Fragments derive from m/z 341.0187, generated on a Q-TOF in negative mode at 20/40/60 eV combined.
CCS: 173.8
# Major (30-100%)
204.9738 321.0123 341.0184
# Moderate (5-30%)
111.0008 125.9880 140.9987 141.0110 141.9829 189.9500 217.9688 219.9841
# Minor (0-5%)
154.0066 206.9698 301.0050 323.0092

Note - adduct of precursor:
[M-H]-
Composition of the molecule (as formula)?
C11H13ClF2N2O4S
Proper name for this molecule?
2-(3-chloro-4-methoxybenzenesulfonamido)-N-(2,2-difluoroethyl)acetamide
Structure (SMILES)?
O=S(=O)(NCC(=O)NCC(F)F)c1ccc(OC)c(Cl)c1
